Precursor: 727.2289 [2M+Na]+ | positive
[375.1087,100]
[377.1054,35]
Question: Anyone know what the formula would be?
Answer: C17H21ClN2O4
Question: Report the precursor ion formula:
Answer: C34H42Cl2N4NaO8+
Question: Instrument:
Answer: Bruker timsTOF Pro 2
Question: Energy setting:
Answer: 40 eV
Question: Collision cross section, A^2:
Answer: 251.6
